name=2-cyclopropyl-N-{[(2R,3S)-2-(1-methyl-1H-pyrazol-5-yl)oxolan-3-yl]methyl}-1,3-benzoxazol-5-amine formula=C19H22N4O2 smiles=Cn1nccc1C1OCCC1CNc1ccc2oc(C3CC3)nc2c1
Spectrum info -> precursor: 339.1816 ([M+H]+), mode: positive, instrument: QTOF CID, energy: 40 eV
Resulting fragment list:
ions:
  187.088: 1.00
  153.103: 0.30
  120.045: 0.08
  123.092: 0.06
  137.071: 0.03
  122.084: 0.02
  135.092: 0.02
